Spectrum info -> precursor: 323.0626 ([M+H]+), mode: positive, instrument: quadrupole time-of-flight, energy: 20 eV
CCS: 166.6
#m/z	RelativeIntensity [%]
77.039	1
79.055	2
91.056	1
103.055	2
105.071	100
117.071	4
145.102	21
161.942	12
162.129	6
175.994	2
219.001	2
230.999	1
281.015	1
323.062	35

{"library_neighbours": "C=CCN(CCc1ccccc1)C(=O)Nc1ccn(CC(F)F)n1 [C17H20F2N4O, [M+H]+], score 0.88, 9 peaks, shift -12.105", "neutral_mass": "322.0543", "formula": "C15H15ClN2O2S", "fragments": "162.129 C11H16N+, 161.942 C4HClNO2S+, 145.102 C11H13+, 117.071 C9H9+, 105.071 C8H9+", "smiles": "C=CCN(CCc1ccccc1)C(=O)c1snc(O)c1Cl"}
